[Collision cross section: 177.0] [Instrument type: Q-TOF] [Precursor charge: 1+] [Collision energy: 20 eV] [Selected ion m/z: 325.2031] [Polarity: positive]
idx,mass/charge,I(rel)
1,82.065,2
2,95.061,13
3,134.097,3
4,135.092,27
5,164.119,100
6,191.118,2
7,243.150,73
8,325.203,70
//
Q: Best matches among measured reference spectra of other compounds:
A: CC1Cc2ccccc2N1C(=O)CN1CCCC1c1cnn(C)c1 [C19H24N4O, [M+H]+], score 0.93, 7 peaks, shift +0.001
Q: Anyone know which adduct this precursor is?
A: [M+H]+
Q: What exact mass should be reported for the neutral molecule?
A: 324.1950
Q: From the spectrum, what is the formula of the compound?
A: C19H24N4O
Q: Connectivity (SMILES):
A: Cn1cc(C2CCCN2CC(=O)N2CCCc3ccccc32)cn1
